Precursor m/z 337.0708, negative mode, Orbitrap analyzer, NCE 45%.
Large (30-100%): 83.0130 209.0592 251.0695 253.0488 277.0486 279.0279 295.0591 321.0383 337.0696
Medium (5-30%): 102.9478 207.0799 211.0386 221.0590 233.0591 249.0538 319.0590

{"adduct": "[M-H]-", "formula": "C19H14O6", "class": "Phenylpropanoids and polyketides > Neoflavonoids > Neoflavones", "smiles": "c1ccc(-c2cc(=O)oc3c(C(C)=O)c(O)c(C(C)=O)c(O)c23)cc1", "name": "6,8-diacetyl-5,7-dihydroxy-4-phenyl-2H-chromen-2-one"}
